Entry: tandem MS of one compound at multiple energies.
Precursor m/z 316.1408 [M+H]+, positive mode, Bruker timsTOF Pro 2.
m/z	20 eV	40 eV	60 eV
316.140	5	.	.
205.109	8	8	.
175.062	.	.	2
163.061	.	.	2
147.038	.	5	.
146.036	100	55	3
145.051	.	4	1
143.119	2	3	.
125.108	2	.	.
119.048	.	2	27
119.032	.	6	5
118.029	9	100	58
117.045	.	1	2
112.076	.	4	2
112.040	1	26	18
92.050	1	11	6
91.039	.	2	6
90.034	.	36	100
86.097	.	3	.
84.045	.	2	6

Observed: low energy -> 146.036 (C7H4N3O+) base peak; high energy -> 90.034 (C6H4N+) base peak.
1. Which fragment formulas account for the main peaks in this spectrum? 146.036 C7H4N3O+; 112.040 C5H6NO2+; 92.050 C6H6N+; 90.034 C6H4N+
2. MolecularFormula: C15H17N5O3
3. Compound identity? N-(1-methyl-2,5-dioxopyrrolidin-3-yl)-N-propyl-1H-1,2,3-benzotriazole-5-carboxamide
4. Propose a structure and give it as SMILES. CCCN(C(=O)c1ccc2[nH]nnc2c1)C1CC(=O)N(C)C1=O
